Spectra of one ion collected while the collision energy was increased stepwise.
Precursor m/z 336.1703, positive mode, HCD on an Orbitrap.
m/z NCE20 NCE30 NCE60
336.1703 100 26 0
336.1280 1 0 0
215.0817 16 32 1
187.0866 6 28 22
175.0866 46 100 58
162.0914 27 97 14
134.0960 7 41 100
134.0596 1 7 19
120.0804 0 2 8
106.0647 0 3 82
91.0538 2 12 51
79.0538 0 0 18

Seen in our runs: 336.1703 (C20H22N3O2+) tops the low-energy scan, 134.0960 (C9H12N+) tops the high-energy scan.
{"adduct": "[M+H]+", "formula": "C20H21N3O2", "smiles": "c1(CC)nc(OCC(=O)N(CC)c2ccccc2)c2ccccc2n1"}
